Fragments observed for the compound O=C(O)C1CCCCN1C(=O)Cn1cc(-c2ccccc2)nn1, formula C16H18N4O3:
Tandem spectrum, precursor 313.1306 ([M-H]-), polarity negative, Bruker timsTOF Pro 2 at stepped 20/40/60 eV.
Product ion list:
#m/z;Relative intensity;Ion
101.040;0.10;
115.043;0.29;C8H5N-
117.046;0.10;
118.067;0.02;C8H8N-
128.051;0.14;
128.072;0.48;C6H10NO2-
144.057;0.52;C8H6N3-
157.054;0.28;
184.050;0.08;C10H6N3O-
213.140;0.11;
241.135;0.70;
269.141;0.09;C15H17N4O-
295.120;0.16;C16H15N4O2-
313.130;1.00;C16H17N4O3-
Collision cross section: 178.9
